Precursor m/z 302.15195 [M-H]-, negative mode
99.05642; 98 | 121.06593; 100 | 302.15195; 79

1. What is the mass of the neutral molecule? 303.1583
2. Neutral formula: C16H21N3O3
3. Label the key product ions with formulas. 121.06593 C8H9O-; 99.05642 C4H7N2O-
4. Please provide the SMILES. CCc1cccc2c1OCCC2NC(=O)N1CCNC(=O)C1
5. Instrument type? Orbitrap ID-X
6. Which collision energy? NCE 20
